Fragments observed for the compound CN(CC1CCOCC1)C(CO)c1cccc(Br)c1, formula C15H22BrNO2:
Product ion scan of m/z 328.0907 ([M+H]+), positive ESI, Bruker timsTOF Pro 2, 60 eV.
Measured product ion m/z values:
  65.0386 21
  69.0700 36
  81.0698 35
  91.0545 1000
  99.0806 65
  102.0467 65
  119.0500 47
  120.0573 496
CCS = 171.5
